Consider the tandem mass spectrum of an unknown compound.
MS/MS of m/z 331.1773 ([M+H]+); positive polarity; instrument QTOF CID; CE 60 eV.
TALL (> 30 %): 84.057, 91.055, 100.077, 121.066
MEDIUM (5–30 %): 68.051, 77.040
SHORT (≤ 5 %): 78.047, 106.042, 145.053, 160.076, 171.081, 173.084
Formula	C17H22N4O3
Groups	amide, methoxy, benzene ring, pyrrolidine
Smiles	COc1cccc(CC(=O)N2CC(OC)CC2c2nncn2C)c1
Name	1-[(2S,4R)-4-methoxy-2-(4-methyl-4H-1,2,4-triazol-3-yl)pyrrolidin-1-yl]-2-(3-methoxyphenyl)ethan-1-one
